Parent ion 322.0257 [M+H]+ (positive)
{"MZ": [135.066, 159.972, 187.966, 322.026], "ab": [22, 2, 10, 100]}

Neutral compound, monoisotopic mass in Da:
321.0184
Top-ranked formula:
C13H9Cl2N5O
Inferred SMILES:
Cc1nnc2ccc(C(=O)Nc3cccc(Cl)c3Cl)nn12
Which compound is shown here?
N-(2,3-Dichlorophenyl)-3-methyl-[1,2,4]triazolo[4,3-b]pyridazine-6-carboxamide
Instrument:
Orbitrap ID-X
Which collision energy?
NCE 20
